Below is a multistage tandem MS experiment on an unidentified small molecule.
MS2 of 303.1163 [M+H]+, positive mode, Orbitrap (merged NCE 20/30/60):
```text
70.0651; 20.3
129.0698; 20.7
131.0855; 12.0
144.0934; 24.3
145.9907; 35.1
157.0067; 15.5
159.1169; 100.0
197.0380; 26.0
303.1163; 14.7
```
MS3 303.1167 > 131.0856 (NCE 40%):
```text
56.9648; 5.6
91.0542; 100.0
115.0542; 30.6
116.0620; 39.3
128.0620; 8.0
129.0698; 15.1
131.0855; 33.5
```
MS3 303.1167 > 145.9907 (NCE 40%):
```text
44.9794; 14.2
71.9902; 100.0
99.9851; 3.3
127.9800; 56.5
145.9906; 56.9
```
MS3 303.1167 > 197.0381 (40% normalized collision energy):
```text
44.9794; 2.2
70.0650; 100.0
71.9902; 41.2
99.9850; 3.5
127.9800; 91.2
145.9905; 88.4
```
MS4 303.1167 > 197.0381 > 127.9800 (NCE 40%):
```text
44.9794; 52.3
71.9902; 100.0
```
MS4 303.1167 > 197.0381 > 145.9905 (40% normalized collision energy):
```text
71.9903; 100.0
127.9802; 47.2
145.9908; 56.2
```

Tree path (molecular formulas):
C16H19N2O2S+ -(C6H8N2O2S)-> C10H11+
C16H19N2O2S+ -(C8H10)-> C8H9N2O2S+ -(C4H7N)-> C4H2NO2S+
formula: C16H18N2O2S
smiles: Cc1cccc(C2CCCN2C(=O)c2csc(=O)[nH]2)c1C
